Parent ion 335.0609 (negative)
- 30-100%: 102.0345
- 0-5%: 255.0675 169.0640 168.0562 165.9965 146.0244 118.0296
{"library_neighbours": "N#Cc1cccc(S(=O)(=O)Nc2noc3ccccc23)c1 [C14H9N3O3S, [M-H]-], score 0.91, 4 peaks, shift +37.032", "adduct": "[M-H]-", "neutral_mass": "336.0681", "candidate_formulas": "C17H12N4O2S (+0.2 ppm), C13H18Cl2F4O (+3.3 ppm), C10H15ClFN6O2P (+4.5 ppm), C9H16F3N2O6P (-4.9 ppm), C14H18F2O3S2 (+4.9 ppm); 52 CHNOPSFCl formulas within 5 ppm", "formula": "C17H12N4O2S", "precursor_ion": "C17H11N4O2S-", "fragments": "168.0562 C10H6N3-; 165.9965 C7H4NO2S-; 102.0345 C7H4N-", "class": "Benzene and substituted derivatives / Sulfanilides", "smiles": "Cc1ccc(NS(=O)(=O)c2cccc(C#N)c2)c2[nH]cc(C#N)c12", "instrument": "Orbitrap ID-X", "collision_energy": "NCE 60%"}
